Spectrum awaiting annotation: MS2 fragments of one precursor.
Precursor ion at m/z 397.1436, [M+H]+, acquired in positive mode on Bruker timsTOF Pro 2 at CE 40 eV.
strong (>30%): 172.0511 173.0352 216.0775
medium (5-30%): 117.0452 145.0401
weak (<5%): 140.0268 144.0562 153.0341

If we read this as [M+H]+, the neutral should be 397.1436 - 1.0073 = 396.1363 Da.
Candidates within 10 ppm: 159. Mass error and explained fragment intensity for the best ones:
C14H21ClN10S +0.8 ppm, 100%
C19H20N6O2S -1.3 ppm, 100%
C16H18F2N6O4 +1.4 ppm, 100%
C21H21ClN4O2 +2.6 ppm, 100%
The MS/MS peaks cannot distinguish C21H21ClN4O2 from C14H21ClN10S. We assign C21H21ClN4O2 (+2.6 ppm error, RDBE 13).
Working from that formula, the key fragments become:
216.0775 C11H10N3O2+, loss of C10H12ClN
173.0352 C9H5N2O2+, loss of C12H17ClN2
172.0511 C9H6N3O+, loss of C12H16ClNO
145.0401 C8H5N2O+, loss of C13H17ClN2O
144.0562 C8H6N3+, loss of C13H16ClNO2
140.0268 C7H7ClN+, loss of C14H15N3O2
117.0452 C7H5N2+, loss of C14H17ClN2O2
Product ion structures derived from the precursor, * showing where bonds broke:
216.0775 *CCN(*)C(=O)c1coc(-c2cccnc2)n1
173.0352 *C(=O)c1coc(-c2cccnc2)n1
145.0401 *c1coc(-c2cccnc2)n1
Identified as 4-(4-chlorophenyl)-2,2-dimethyl-1-[2-(pyridin-3-yl)-1,3-oxazole-4-carbonyl]piperazine (C21H21ClN4O2); SMILES: CC1(C)CN(c2ccc(Cl)cc2)CCN1C(=O)c1coc(-c2cccnc2)n1
